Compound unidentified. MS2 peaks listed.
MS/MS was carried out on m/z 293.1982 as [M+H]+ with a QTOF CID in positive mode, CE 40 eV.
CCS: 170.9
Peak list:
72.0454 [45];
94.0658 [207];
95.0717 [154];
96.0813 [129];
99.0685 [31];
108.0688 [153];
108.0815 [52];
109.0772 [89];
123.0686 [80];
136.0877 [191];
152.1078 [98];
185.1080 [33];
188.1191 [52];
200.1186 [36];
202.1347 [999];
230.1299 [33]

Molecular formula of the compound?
C15H24N4O2
Structural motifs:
amide, alcohol, tertiary amine, piperidine, pyrimidine
Propose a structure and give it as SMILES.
Cc1cc(CN2CCCC(O)(CC(=O)N(C)C)C2)ncn1
